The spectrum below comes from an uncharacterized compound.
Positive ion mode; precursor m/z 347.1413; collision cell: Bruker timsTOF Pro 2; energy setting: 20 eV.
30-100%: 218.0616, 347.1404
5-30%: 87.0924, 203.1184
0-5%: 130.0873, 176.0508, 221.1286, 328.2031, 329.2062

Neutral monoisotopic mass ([M+H]+): 347.1413 - 1.0073 = 346.1340 Da
79 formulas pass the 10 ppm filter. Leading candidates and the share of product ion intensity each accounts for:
C12H23N6O2PS -0.2 ppm, 97%
C10H18N8O6 -2.6 ppm, 97%
C18H19FN2O4 +3.3 ppm, 97%
Explained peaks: C18H19FN2O4 ties C10H18N8O6. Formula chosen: C18H19FN2O4 (+3.3 ppm, RDBE 10).
With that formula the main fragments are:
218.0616 C12H9FNO2+, loss of C6H11NO2
176.0508 C10H7FNO+, loss of C8H13NO3
Match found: C18H19FN2O4 / O=C(O)C1CCN(C(=O)CCc2ncc(-c3ccc(F)cc3)o2)CC1
